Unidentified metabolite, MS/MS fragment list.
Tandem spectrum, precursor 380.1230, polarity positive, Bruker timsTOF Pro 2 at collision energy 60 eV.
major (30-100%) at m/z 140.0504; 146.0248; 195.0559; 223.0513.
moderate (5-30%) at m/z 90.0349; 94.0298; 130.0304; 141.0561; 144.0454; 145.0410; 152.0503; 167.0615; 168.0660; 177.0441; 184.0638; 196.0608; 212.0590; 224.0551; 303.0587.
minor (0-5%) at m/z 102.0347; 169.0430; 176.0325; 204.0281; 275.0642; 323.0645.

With [M+H]+ as the ion type, we get M = 380.1230 - 1.0073 = 379.1157.
Accurate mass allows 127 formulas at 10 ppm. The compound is C18H16F3N3O3 (+3.6 ppm, 11 rings plus double bonds).
Can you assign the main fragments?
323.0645 C15H10F3N2O3+, loss of C3H7N
303.0587 C15H9F2N2O3+, loss of C3H8FN
204.0281 C8H5F3NO2+, loss of C10H12N2O
177.0441 C12H5N2+, loss of C6H12F3NO3
176.0325 C7H5F3NO+, loss of C11H12N2O2
140.0504 C7H7FNO+, loss of C11H10F2N2O2
Hence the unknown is C1CC1NC(=O)c1ccccc1NC(=O)c1ccnc(OCC(F)(F)F)c1, corresponding to C18H16F3N3O3.
